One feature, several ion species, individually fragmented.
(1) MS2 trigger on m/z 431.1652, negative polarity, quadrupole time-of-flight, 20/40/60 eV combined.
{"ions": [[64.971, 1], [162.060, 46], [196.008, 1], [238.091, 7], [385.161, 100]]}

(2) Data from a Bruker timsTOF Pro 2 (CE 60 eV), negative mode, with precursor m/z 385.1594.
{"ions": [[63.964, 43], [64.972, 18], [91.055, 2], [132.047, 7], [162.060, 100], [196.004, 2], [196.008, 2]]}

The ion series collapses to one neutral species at 386.1670 from 431.1652 as [M+HCOO]-; 386.1667 from 385.1594 as [M-H]-.
Formula	C21H26N2O3S
Fragments	from the [M-H]- precursor, 162.060 C6H12NO2S-; 132.047 C8H6NO-; 64.972 HO2S-; 63.964 O2S-
Smiles	O=C(NCCc1ccccc1)c1cccc(S(=O)(=O)N2CCCCCC2)c1
